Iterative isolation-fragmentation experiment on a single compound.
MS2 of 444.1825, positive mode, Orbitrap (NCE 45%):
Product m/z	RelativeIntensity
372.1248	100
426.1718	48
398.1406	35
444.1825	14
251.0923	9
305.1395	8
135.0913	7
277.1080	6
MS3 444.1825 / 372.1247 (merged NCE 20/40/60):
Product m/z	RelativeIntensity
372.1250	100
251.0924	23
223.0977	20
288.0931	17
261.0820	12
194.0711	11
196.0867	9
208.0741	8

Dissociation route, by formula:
C25H23FN5O2+, minus CH9FO2 gives C24H14N5+
Question: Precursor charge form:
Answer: [M+H]+
Question: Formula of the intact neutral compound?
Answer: C25H22FN5O2
Question: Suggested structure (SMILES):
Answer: c1cc2c(cc1-c1c(-c3ccc(F)cc3)nn3c(N4CCC(O)CC4)nccc13)CC(=O)N2
